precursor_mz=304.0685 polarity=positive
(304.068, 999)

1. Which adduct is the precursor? [M+H]+
2. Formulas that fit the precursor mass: C13H13N5S2 (0.0 ppm), C14H19Cl2NS (-1.0 ppm), C8H17NO9S (-3.9 ppm), C11H20Cl2FNOS (-4.8 ppm); 28 CHNOPSFCl formulas within 5 ppm
3. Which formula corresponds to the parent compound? C13H13N5S2
4. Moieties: pyridine, thiazole
5. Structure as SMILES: c1(NC)nc(-c2cccc(-c3csc(NC)n3)n2)cs1
6. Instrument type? Orbitrap ID-X
7. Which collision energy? 20% (normalized)
